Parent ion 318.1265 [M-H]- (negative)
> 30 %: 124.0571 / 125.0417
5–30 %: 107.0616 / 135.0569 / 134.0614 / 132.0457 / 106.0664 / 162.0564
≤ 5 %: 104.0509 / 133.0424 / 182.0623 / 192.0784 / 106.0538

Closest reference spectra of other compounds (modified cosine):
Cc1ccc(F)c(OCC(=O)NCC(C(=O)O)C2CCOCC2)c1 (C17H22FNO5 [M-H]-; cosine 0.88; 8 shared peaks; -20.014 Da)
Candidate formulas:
C16H18FN3O3 (+1.7 ppm), C11H22ClN7S (-2.6 ppm), C12H24ClF2NO4 (-7.6 ppm), C9H23F2N5OS2 (+8.0 ppm); 43 CHNOPSFCl formulas within 10 ppm
Molecular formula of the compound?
C16H18FN3O3
Contained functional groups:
amide, benzene ring, imidazole, aryl fluoride
Identify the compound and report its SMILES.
Cc1ccc(F)c(OCC(=O)NC2(c3ncc[nH]3)CCOC2)c1
Instrument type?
Bruker timsTOF Pro 2
Which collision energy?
40 eV
CCS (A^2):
170.8
